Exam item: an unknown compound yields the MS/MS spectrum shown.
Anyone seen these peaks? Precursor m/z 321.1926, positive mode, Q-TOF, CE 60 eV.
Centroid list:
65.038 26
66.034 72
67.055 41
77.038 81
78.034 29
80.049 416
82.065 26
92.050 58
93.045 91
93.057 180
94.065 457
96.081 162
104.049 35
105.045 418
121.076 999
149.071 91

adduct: [M+H]+
neutral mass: 320.1848
precursor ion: C16H25N4O3+
fragments: 121.076 C7H9N2+; 105.045 C6H5N2+; 94.065 C6H8N+
formula: C16H24N4O3
rdbe: 7
groups: amide, alcohol, piperidine, pyrazole
smiles: C1(c2c(C(=O)N3CCCC(O)(CC(=O)NC)C3)cnn2C)CC1
name: 2-[1-(5-cyclopropyl-1-methyl-1H-pyrazole-4-carbonyl)-3-hydroxypiperidin-3-yl]-N-methylacetamide
